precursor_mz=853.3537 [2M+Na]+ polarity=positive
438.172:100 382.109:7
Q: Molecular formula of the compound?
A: C21H23F2N5O2
Q: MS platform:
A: Bruker timsTOF Pro 2
Q: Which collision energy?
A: 60 eV
Q: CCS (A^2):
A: 292.0
